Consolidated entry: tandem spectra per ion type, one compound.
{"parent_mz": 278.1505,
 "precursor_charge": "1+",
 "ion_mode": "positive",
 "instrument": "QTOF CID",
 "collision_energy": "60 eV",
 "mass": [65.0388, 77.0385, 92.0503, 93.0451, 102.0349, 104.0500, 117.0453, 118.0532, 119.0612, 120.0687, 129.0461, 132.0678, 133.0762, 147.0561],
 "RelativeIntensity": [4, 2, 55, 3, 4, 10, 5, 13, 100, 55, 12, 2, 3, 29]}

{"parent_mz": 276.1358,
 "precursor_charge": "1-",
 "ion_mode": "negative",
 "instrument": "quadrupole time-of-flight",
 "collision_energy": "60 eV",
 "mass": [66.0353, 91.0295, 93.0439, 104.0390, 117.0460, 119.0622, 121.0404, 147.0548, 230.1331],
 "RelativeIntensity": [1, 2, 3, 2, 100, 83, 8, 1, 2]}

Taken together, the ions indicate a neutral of 277.1432 from 278.1505 as [M+H]+; 277.1431 from 276.1358 as [M-H]-.
{"formula": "C14H19N3O3", "fragments": "from the [M-H]- precursor, 121.0404 C6H5N2O-, 119.0622 C7H7N2-, 117.0460 C7H5N2-", "smiles": "CC(C)CC(NC(=O)c1ccnc2c1CCN2)C(=O)O"}
